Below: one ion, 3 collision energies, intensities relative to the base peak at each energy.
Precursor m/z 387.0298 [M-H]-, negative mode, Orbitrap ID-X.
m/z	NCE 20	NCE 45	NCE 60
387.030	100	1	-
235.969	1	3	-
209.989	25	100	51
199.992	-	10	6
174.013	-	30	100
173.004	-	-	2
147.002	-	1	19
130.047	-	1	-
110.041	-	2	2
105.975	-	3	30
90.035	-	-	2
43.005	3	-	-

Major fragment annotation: 209.989 C8H5ClN3S-, 199.992 C9H2N3OS-. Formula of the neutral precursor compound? C15H12ClF3N4OS. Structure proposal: c1(NC(=O)N2CC3CC3(C(F)(F)F)C2)cnc(-c2ccc(Cl)s2)nc1.
